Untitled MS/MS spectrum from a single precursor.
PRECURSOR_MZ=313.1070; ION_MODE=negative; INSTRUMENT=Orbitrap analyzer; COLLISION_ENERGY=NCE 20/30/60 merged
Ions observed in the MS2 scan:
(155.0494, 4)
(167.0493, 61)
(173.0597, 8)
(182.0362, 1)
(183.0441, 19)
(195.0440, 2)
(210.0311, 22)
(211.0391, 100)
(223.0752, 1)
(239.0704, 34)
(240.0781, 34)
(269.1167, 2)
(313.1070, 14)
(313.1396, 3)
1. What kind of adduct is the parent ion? [M-H]-
2. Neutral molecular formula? C18H18O5
3. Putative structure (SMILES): CCOc1ccc(C(=O)c2ccccc2C(=O)O)cc1OCC
4. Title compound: 2-(3,4-diethoxybenzoyl)benzoic Acid
